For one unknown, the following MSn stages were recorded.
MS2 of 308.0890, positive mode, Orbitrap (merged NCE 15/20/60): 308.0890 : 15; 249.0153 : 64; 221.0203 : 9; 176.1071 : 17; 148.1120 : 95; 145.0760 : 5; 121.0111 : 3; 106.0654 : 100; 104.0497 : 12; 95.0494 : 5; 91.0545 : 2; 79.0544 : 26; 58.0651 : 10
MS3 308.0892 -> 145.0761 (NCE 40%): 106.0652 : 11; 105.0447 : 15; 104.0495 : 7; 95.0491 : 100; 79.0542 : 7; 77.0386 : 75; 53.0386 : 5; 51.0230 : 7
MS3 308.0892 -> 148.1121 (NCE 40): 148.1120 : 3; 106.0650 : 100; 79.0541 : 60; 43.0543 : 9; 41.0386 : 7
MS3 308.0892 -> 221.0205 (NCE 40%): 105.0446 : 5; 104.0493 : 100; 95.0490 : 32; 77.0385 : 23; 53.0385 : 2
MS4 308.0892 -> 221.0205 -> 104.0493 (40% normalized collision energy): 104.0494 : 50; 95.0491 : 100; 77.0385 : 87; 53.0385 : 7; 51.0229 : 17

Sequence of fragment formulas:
C14H18N3OS2+ -(C4H4N2OS2)-> C10H14N+
C14H18N3OS2+ -(C4H9NO)-> C10H9N2S2+ -(C3H3NS2)-> C7H6N+
Which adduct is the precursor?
[M+H]+
Formula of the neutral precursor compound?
C14H17N3OS2
SMILES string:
Cc1nnc(SC(C(=O)NC(C)C)c2ccccc2)s1
